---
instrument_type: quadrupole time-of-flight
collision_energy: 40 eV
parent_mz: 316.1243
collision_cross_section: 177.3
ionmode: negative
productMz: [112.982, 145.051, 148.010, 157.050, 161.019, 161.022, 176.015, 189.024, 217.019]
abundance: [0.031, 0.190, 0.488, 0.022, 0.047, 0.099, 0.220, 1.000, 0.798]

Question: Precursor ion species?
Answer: [M-H]-
Question: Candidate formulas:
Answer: C9H18F3N5O4 (+1.5 ppm), C15H19N5OS (+1.7 ppm), C10H19F4N5S (+5.8 ppm), C12H25F2NO2S2 (+6.6 ppm), C19H21ClFN (-9.7 ppm); 40 CHNOPSFCl formulas within 10 ppm
Question: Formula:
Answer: C15H19N5OS
Question: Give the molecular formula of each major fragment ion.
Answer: 217.019 C9H5N4OS-, 189.024 C8H5N4S-, 145.051 C7H5N4-
Question: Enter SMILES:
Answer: N1(C(=O)CSc2n[nH]c(-c3ccccn3)n2)CCCCC1C
Question: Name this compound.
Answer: 1-(2-methylpiperidin-1-yl)-2-{[5-(pyridin-2-yl)-1H-1,2,4-triazol-3-yl]sulfanyl}ethan-1-one
